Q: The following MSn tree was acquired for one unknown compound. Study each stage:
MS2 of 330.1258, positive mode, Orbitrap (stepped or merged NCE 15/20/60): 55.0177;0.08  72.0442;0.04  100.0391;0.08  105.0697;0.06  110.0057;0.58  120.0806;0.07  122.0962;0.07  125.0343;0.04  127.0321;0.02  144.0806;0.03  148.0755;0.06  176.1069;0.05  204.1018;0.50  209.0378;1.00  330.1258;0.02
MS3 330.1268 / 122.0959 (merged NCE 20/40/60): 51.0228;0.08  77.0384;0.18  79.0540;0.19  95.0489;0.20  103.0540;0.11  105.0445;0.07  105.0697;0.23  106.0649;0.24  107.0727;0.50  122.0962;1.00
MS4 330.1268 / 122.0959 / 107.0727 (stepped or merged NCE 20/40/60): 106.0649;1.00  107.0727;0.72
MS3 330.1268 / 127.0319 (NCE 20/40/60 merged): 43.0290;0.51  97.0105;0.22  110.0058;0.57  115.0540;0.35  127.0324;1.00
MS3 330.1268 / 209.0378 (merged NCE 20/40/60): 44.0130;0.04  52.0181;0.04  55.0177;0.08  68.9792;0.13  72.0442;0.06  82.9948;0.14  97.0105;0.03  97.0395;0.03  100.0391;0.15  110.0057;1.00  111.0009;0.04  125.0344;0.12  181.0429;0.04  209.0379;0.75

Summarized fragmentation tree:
C17H20N3O2S+, minus C9H8N2O2S gives C8H12N+, minus CH3 gives C7H9N+
C17H20N3O2S+, minus C12H13NO2 gives C5H7N2S+
C17H20N3O2S+, minus C8H11N gives C9H9N2O2S+
ADDUCT	[M+H]+
FORMULA	C17H19N3O2S
SMILES	Cc1ccc(NC(=O)CCC(=O)NN=Cc2cccs2)cc1C
